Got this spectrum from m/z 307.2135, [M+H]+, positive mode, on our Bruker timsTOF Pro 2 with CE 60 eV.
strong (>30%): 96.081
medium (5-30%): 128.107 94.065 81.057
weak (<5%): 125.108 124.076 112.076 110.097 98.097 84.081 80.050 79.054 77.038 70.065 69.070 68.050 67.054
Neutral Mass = 306.2056
Precursor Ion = C16H27N4O2+
Fragments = 128.107 C7H14NO+; 96.081 C6H10N+; 94.065 C6H8N+; 84.081 C5H10N+; 81.057 C5H7N+; 80.050 C5H6N+; 69.070 C5H9+; 68.050 C4H6N+
Formula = C16H26N4O2
Rdbe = 6
Groups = amide; tertiary amine; morpholine; pyrrolidine; pyrazole
Smiles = CC1CN(C(=O)CN2CCCC2Cn2cccn2)CC(C)O1
